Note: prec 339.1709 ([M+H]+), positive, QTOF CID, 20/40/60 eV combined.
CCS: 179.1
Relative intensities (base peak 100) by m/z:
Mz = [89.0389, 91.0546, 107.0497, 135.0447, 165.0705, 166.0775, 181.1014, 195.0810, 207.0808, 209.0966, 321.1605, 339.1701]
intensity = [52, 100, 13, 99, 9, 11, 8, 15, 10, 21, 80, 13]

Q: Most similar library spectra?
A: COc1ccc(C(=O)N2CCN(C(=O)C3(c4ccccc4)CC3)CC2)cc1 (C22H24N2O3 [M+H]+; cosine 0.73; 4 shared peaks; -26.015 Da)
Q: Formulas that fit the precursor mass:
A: C15H25F3N2OS (-1.0 ppm), C20H22N2O3 (+1.7 ppm), C13H27FN4OS2 (+7.7 ppm), C13H27N2O6P (+8.7 ppm); 44 CHNOPSFCl formulas within 10 ppm
Q: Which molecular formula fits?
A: C20H22N2O3
Q: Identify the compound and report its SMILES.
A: O=C(NCC1CC(=O)N(Cc2ccccc2)C1)c1cccc(CO)c1
Q: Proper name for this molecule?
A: N-[(1-benzyl-5-oxopyrrolidin-3-yl)methyl]-3-(hydroxymethyl)benzamide
